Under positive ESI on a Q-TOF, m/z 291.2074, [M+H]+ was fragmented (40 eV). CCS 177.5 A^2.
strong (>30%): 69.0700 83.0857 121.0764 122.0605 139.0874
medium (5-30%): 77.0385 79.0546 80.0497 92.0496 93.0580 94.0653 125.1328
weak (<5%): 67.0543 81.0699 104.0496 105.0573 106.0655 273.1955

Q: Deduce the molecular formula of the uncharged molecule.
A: C17H26N2O2
Q: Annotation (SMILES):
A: CC1CC(C(=O)NCc2cccc(CO)n2)CC(C)(C)C1
Q: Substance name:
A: N-{[6-(hydroxymethyl)pyridin-2-yl]methyl}-3,3,5-trimethylcyclohexane-1-carboxamide
